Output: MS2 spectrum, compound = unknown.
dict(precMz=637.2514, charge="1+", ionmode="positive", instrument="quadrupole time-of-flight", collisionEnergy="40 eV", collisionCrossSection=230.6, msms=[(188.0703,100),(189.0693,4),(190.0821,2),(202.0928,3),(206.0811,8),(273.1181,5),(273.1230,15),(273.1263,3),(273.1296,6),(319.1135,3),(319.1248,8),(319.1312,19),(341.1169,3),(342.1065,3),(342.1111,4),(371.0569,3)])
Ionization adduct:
[2M+H]+
What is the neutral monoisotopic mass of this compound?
318.1216
Which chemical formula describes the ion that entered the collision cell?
C32H37N4O10+
Formula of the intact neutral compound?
C16H18N2O5
What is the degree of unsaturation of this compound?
9
SMILES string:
C1COC(C(=O)O)C1NC(=O)c1cccc(N2CCCC2=O)c1
